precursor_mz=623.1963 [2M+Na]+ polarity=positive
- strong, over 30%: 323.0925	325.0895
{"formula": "C17H17ClN2O", "rdbe": "10", "instrument": "Bruker timsTOF Pro 2", "collision_energy": "20 eV", "ccs": "232.0"}
